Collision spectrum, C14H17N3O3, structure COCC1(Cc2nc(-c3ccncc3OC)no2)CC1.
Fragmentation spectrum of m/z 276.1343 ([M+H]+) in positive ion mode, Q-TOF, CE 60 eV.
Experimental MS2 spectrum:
# Peak m/z | INTENSITY
120.0449 | 1.000
121.0417 | 0.273
135.0529 | 0.218
93.0452 | 0.182
92.0374 | 0.115
94.0293 | 0.096
151.0509 | 0.075
80.0503 | 0.070
107.0611 | 0.062
78.0348 | 0.052
107.0482 | 0.049
95.0369 | 0.048
136.0277 | 0.044
92.0500 | 0.044
108.0450 | 0.035
80.0379 | 0.028
CCS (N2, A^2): 169.1
